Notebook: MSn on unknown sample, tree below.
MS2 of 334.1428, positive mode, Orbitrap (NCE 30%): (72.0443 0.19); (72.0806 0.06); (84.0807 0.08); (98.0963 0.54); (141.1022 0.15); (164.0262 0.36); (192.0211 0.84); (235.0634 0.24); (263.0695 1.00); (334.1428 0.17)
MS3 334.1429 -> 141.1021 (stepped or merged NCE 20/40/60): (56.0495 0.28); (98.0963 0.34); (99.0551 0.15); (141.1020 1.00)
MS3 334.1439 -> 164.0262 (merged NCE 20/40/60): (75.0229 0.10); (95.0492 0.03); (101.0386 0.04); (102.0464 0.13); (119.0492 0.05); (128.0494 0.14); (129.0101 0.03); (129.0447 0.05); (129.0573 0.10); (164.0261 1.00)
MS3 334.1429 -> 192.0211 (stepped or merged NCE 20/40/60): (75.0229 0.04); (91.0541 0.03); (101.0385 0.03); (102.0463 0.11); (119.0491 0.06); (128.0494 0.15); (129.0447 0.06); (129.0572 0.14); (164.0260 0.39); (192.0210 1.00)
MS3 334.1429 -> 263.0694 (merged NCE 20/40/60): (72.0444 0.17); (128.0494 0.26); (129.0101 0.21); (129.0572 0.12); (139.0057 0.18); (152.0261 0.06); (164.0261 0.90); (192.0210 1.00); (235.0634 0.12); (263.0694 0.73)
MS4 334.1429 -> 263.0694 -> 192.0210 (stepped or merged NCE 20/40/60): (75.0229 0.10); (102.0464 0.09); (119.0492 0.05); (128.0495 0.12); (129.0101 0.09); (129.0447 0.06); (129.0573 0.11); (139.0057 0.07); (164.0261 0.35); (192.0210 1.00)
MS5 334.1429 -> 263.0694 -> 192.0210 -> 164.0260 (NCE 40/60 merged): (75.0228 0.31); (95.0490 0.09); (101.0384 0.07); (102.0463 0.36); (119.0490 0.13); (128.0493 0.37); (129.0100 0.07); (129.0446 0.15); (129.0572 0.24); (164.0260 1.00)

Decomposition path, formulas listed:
C16H21ClN5O+ -(C9H8ClN3)-> C7H13N2O+
C16H21ClN5O+ -(C4H9N)-> C12H12ClN4O+
adduct	[M+H]+
formula	C16H20ClN5O
smiles	Cc1c(C(=O)NCCN2CCCC2)nnn1-c1cccc(Cl)c1
